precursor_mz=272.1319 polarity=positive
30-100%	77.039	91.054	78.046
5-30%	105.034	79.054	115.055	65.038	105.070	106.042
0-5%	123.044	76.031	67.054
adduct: [M+H]+
candidate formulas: C13H21NO3S (+1.5 ppm), C10H20ClF2N3O (-6.2 ppm), C12H24Cl2FN (-8.7 ppm); 16 CHNOPSFCl formulas within 10 ppm
formula: C13H21NO3S
fragments: 91.054 C7H7+; 78.046 C6H6+; 77.039 C6H5+
smiles: CCOc1ccc(S(=O)(=O)NCC(C)C)cc1C
instrument: Bruker timsTOF Pro 2
collision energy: 60 eV
ccs: 165.0
